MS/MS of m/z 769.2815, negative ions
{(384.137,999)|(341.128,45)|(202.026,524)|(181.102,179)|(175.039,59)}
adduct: [2M-H]-
formula: C23H19N3O3
smiles: CC(C(=O)Nc1cccc(-c2noc(=O)[nH]2)c1)(c1ccccc1)c1ccccc1
instrument: Bruker timsTOF Pro 2
collision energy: 60 eV
ccs: 276.0
